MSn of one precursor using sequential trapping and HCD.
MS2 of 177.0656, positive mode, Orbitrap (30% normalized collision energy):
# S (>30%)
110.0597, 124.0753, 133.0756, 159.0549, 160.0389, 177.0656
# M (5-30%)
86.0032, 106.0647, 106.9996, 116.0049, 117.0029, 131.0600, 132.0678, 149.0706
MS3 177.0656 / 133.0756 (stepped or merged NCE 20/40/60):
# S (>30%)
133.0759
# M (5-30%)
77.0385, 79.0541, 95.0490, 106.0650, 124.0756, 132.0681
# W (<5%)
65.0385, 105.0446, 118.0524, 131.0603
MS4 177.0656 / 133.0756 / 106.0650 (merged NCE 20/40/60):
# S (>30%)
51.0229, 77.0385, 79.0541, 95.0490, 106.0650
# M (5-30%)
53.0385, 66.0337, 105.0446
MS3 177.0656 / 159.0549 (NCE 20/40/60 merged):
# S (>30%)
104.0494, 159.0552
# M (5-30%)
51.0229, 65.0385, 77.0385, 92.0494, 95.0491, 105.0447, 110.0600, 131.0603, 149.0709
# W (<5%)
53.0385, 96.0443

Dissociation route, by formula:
C9H9N2O2+, minus CO2 gives C8H9N2+, minus CHN gives C7H8N+
C9H9N2O2+, minus H2O gives C9H7N2O+
Which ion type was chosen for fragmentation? [M+H]+. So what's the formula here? C9H8N2O2. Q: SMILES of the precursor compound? Cc1ccn2ncc(C(=O)O)c2c1.
